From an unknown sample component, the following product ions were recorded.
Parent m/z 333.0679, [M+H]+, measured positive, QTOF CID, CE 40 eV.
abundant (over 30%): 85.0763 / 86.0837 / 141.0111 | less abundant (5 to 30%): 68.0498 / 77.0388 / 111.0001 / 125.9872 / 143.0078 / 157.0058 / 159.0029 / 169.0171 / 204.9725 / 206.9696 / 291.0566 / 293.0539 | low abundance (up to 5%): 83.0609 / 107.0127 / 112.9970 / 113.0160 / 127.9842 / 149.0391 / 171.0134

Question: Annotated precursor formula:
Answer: C13H18ClN2O4S+
Question: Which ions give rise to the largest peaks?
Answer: 141.0111 C5H5N2OS+, 86.0837 C4H10N2+, 85.0763 C4H9N2+
Question: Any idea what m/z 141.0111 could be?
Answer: C5H5N2OS+
Question: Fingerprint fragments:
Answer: 77.0388 = phenyl
Question: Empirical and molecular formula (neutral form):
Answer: C13H17ClN2O4S
Question: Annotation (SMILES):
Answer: COc1cc(S(=O)(=O)N2CCN(C(C)=O)CC2)ccc1Cl
